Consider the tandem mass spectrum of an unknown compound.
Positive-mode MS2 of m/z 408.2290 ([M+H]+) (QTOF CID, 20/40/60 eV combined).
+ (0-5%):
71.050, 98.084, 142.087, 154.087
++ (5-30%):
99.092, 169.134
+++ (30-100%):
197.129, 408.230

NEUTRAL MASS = 407.2209
PRECURSOR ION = C24H30N3O3+
FRAGMENTS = 197.129 C10H17N2O2+, 169.134 C9H17N2O+, 99.092 C5H11N2+
FORMULA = C24H29N3O3
RDBE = 12
GROUPS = amide, tertiary amine, benzene ring, piperazine
SMILES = O1CCCC1C(=O)N1CCN(CCC(=O)Nc2ccccc2-c2ccccc2)CC1
